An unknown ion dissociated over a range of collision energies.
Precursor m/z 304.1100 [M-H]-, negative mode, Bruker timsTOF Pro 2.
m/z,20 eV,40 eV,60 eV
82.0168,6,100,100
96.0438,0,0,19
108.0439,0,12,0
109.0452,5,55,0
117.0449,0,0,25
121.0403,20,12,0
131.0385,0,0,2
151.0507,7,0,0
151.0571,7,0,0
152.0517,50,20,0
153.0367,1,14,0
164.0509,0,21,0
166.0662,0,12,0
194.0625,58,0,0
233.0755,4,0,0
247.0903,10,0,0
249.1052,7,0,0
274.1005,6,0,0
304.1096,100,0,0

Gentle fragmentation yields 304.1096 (C15H15FN3O3-) as the main ion, while stronger fragmentation makes 82.0168 (C3H2N2O-) the main ion.
Assigned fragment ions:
194.0625 C10H9FNO2-; 166.0662 C12H8N-; 164.0509 C12H6N-; 152.0517 C8H7FNO-; 121.0403 C6H5N2O-; 117.0449 C7H5N2-; 109.0452 C7H6F-; 108.0439 C6H6NO-
Which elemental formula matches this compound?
C15H16FN3O3
Write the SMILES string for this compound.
Cc1cc(C(=O)NC2COCC2Oc2cn[nH]c2)ccc1F
